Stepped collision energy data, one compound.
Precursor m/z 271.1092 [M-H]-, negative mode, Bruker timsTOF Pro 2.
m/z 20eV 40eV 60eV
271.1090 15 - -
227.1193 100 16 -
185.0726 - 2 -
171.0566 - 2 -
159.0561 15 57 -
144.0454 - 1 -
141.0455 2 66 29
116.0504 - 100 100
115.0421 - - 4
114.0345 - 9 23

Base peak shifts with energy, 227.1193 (C14H15N2O-) first, then 116.0504 (C8H6N-) at the top of the ramp.
Q: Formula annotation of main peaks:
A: 227.1193 C14H15N2O-; 159.0561 C9H7N2O-; 141.0455 C9H5N2-; 116.0504 C8H6N-; 114.0345 C8H4N-
Q: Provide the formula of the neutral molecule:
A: C15H16N2O3
Q: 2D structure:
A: O=C(O)CC1CCCN1C(=O)c1cccc2cc[nH]c12
